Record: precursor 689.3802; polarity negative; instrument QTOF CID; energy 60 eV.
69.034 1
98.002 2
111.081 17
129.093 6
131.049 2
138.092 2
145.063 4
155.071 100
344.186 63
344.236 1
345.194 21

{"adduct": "[2M-H]-", "neutral_mass": "345.1940", "formula": "C20H27NO4", "fragments": "344.186 C20H26NO4-, 155.071 C8H11O3-, 129.093 C7H13O2-, 111.081 C7H11O-", "smiles": "O1CCN(C(=O)C(CC(=O)O)CC(C)C)CC12CCc1ccccc12"}
